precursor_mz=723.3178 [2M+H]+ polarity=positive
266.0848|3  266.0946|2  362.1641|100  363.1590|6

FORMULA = C20H19N5O2
GROUPS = amide, benzene ring, furan, imidazole, pyrazole
SMILES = Cc1ncn(Cc2cccc(NC(=O)c3cc(-c4ccco4)[nH]n3)c2)c1C
INSTRUMENT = Bruker timsTOF Pro 2
COLLISION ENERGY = 40 eV
CCS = 270.0
